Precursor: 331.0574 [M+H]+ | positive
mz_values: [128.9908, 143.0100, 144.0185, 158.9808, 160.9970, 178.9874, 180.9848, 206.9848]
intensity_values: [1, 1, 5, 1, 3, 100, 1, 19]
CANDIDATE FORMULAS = C13H10ClF3N4O (+1.8 ppm), C14H19O3PS2 (-3.6 ppm), C12H20ClFO3S2 (-7.6 ppm), C6H15ClF3N4O4P (+9.0 ppm); 103 CHNOPSFCl formulas within 10 ppm
FORMULA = C13H10ClF3N4O
FRAGMENTS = 178.9874 C7H3ClF3+
GROUPS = amide, benzene ring, trifluoromethyl, aryl chloride
SMILES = O=C(c1cc(Cl)cc(C(F)(F)F)c1)N1CCn2cnnc2C1
INSTRUMENT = Bruker timsTOF Pro 2
COLLISION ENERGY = 60 eV
CCS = 176.9
